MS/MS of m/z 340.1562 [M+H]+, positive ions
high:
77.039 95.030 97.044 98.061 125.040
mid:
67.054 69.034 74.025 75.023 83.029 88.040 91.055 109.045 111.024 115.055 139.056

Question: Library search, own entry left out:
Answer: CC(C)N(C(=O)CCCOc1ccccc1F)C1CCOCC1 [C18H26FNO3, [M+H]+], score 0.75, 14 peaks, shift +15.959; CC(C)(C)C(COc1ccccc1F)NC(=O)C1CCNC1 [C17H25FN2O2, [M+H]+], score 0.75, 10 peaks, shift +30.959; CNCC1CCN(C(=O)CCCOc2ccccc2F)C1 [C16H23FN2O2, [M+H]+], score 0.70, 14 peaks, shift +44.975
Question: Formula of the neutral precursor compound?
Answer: C17H22FNO5
Question: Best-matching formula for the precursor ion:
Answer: C17H23FNO5+
Question: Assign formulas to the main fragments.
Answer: 125.040 C7H6FO+; 98.061 C5H8NO+; 95.030 C6H4F+
Question: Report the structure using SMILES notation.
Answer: O=C(O)CN(C(=O)CCCOc1ccccc1F)C1CCOCC1
Question: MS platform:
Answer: Bruker timsTOF Pro 2
Question: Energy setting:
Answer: 60 eV
Question: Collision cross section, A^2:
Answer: 180.2
